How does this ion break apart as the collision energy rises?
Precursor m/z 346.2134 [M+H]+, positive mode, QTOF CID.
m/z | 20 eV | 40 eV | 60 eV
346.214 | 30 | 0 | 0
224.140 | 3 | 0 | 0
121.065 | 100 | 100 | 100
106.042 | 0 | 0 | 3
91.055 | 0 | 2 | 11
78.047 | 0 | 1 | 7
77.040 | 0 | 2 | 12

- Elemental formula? C19H27N3O3
- Give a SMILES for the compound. COc1ccc(COCC(O)CN2CCC(c3cn[nH]c3)CC2)cc1
